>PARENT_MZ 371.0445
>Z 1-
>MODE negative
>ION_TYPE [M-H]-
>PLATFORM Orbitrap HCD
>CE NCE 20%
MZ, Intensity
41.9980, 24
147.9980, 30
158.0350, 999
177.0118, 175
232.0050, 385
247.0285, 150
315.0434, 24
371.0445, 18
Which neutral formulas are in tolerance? C9H15ClF2N8S2 (0.0 ppm), C11H19Cl2N4O4P (-0.9 ppm), C16H12N4O5S (-2.9 ppm), C12H5F5N8O (+3.0 ppm); 92 CHNOPSFCl formulas within 5 ppm
Top-ranked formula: C16H12N4O5S
Precursor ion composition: C16H11N4O5S-
List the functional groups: ester; methoxy; thioether; furan; pyrazole
Canonical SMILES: COC(=O)c1ccc(CSc2n[nH]c(=O)c3cc(-c4ccco4)nn23)o1
Annotated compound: METHYL 5-({[2-(FURAN-2-YL)-4-OXO-4H,5H-PYRAZOLO[1,5-D][1,2,4]TRIAZIN-7-YL]SULFANYL}METHYL)FURAN-2-CARBOXYLATE
